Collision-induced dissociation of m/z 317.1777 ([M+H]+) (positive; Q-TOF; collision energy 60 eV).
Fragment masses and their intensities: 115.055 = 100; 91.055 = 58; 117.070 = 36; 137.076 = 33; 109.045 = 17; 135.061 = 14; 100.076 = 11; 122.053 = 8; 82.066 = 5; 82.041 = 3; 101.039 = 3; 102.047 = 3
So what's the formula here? C17H21FN4O
Annotated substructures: lactam; benzene ring; aryl fluoride
Which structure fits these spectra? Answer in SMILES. Cc1cc(F)ccc1C(C)n1cc(CN2CCCCC2=O)nn1
Substance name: 1-({1-[(1S)-1-(4-fluoro-2-methylphenyl)ethyl]-1H-1,2,3-triazol-4-yl}methyl)piperidin-2-one
